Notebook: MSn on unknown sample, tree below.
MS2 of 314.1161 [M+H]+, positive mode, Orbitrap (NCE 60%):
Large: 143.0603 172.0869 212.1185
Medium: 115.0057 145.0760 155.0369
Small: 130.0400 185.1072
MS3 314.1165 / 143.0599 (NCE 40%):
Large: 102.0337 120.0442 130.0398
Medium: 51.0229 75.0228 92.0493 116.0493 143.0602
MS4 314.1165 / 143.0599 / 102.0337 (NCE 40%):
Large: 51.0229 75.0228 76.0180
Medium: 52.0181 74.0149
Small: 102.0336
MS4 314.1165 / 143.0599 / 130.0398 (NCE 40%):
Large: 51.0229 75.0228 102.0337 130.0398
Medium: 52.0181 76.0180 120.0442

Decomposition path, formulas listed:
C16H17ClN5+, minus C7H10ClN3 gives C9H7N2+, minus C2H3N gives C7H4N+
Anyone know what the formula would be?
C16H16ClN5
SMILES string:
Cc1nc2ccccc2nc1N1CC(Cn2cc(Cl)cn2)C1
